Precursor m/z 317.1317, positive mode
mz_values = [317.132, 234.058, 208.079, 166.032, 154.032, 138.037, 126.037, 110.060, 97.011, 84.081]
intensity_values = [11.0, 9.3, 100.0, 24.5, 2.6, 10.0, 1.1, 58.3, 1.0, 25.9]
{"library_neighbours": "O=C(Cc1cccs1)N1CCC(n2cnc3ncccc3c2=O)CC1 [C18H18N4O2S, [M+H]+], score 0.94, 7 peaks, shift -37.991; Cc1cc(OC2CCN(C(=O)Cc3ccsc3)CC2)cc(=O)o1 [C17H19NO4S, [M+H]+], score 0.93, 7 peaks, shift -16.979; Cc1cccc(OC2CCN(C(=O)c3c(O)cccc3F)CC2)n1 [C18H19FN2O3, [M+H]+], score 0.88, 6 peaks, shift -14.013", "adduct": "[M+H]+", "formula": "C17H20N2O2S", "precursor_ion": "C17H21N2O2S+", "diagnostic_ions": "84.081 = tetrahydropyridinium (piperidine type)", "smiles": "Cc1cccc(OC2CCN(C(=O)Cc3cccs3)CC2)n1", "instrument": "Orbitrap ID-X", "collision_energy": "NCE 20"}
